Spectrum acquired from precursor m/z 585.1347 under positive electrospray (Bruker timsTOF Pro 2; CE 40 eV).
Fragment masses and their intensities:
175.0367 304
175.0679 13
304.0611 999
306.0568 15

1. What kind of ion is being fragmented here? [2M+Na]+
2. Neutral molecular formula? C13H15NO4S
3. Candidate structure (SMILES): O=C(COc1ccccc1)NC1(C(=O)O)CCSC1
4. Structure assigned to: 3-(2-phenoxyacetamido)thiolane-3-carboxylic acid
